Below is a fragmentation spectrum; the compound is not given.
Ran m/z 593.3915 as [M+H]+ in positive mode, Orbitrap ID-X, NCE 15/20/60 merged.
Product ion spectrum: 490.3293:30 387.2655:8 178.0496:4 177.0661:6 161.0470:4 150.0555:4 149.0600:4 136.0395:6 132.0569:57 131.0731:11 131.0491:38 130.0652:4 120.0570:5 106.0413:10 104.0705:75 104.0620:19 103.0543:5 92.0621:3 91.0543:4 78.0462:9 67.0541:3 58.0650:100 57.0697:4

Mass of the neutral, [M+H]+ basis: 593.3915 - 1.0073 = 592.3842 Da
5 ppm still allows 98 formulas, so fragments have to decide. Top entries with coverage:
C28H52F3N6O2P +0.1 ppm, 100%
C31H52N4O7 +1.1 ppm, 100%
C32H48N8O3 -1.2 ppm, 100%
Candidates C31H52N4O7 and C32H48N8O3 share identical fragment coverage; final call C31H52N4O7 (+1.1 ppm, RDBE 8).
Formulas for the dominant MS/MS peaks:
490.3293 C27H44N3O5+, loss of C4H9NO2
387.2655 C23H35N2O3+, loss of C8H18N2O4
177.0661 C9H9N2O2+, loss of C22H44N2O5
136.0395 C7H6NO2+, loss of C24H47N3O5
104.0705 C4H10NO2+, loss of C27H43N3O5
91.0543 C7H7+, loss of C24H46N4O7; benzyl/tropylium
78.0462 C6H6+, loss of C25H47N4O7
58.0650 C3H8N+, loss of C28H45N3O7; dimethyliminium
57.0697 C4H9+, loss of C27H44N4O7; butyl cation
Structure: C(CCCCCCCCC)CCCC(=O)NC(COC(=O)CN(C)C)C(OC(=O)CN(C)C)c1ccc([N+](=O)[O-])cc1 (C31H52N4O7).
